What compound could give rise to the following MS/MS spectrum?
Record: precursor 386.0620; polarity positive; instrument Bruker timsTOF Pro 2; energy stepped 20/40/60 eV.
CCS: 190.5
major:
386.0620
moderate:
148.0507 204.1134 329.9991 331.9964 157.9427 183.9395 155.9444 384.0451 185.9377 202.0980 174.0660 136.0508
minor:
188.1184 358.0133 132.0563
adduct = [M+H]+
formula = C17H16BrN5O
groups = aniline nitrogen, pyridine, piperidine, aryl bromide
smiles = Brc1cncc(-c2nc(-c3ccc(N4CCCCC4)nc3)no2)c1
